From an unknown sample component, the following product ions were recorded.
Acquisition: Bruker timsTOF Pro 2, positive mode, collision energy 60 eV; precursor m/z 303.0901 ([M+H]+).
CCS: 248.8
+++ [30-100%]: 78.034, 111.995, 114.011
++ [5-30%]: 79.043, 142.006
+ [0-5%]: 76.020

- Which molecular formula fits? C16H15ClN2O2
- Structure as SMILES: O=C(Cn1cc(Cl)ccc1=O)N1CCCc2ccccc21
- State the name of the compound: 5-chloro-1-[2-oxo-2-(1,2,3,4-tetrahydroquinolin-1-yl)ethyl]-1,2-dihydropyridin-2-one
